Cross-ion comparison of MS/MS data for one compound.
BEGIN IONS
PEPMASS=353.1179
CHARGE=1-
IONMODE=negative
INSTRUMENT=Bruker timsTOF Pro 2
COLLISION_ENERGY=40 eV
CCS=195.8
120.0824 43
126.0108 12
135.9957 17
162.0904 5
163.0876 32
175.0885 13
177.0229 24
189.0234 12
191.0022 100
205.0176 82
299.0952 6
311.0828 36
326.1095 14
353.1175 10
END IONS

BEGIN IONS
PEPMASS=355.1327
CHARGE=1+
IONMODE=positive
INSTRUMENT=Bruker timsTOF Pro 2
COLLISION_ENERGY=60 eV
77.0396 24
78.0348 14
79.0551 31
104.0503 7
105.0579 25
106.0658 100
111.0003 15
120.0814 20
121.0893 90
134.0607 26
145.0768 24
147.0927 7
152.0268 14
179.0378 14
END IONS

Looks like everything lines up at 354.1252 from 353.1179 as [M-H]-; 354.1254 from 355.1327 as [M+H]+ neutral.
Formula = C19H19ClN4O
Fragments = from the [M-H]- precursor, 205.0176 C10H6ClN2O-; 189.0234 C10H6ClN2-; 177.0229 C9H6ClN2-; 163.0876 C9H11N2O-; 120.0824 C8H10N-
Smiles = Cc1c(NC(=O)c2ccc(C(C)C)nc2)cnn1-c1cccc(Cl)c1
Name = N-[1-(3-chlorophenyl)-5-methyl-1H-pyrazol-4-yl]-6-(propan-2-yl)pyridine-3-carboxamide
